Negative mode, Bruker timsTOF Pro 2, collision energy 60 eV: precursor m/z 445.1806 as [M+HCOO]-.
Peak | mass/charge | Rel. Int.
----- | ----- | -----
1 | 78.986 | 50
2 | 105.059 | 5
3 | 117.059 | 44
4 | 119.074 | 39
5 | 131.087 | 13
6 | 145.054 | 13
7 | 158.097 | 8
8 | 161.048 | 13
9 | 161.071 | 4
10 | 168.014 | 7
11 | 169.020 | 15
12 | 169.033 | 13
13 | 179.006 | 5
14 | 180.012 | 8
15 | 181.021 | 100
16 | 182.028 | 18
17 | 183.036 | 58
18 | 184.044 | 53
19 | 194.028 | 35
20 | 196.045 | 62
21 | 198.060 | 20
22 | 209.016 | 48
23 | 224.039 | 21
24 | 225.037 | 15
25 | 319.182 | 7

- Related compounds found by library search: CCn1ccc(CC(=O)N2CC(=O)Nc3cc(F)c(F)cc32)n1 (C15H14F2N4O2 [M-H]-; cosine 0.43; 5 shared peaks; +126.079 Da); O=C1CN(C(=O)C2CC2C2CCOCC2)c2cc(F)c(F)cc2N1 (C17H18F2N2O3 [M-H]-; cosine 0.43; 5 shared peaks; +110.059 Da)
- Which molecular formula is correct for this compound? C22H28N2O3S
- What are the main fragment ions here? 196.045 C9H10NO2S-; 184.044 C8H10NO2S-; 181.021 C8H7NO2S-
- Which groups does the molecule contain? amide, sulfone, aniline nitrogen, benzene ring
- Structure, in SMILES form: Cc1ccc(S(C)(=O)=O)cc1NCC(=O)NC(C)c1ccc2c(c1)CCCC2
